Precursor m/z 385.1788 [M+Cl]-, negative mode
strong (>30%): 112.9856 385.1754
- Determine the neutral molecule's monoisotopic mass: 350.2093
- Formula: C20H30O5
- Instrument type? Orbitrap ID-X
- Collision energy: NCE 30
